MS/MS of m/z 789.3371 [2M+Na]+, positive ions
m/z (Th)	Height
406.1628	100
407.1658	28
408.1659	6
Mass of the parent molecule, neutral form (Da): 383.1733. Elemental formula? C22H25NO5. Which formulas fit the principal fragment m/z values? 406.1628 C22H25NNaO5+. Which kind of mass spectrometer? Bruker timsTOF Pro 2. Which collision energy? 60 eV. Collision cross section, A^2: 280.8.
